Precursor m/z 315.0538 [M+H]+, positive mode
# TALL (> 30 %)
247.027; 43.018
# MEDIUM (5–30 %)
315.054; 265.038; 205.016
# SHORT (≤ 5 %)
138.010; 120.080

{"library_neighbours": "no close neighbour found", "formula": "C16H11ClN2O3", "precursor_ion": "C16H12ClN2O3+", "fragments": "247.027 C12H8ClN2O2+; 205.016 C10H6ClN2O+; 43.018 C2H3O+", "smiles": "n1(-c2ccc(Cl)cc2)cc(C(=O)c2ccco2)c(C(C)=O)n1", "instrument": "Orbitrap ID-X", "collision_energy": "NCE 20/30/60 merged"}
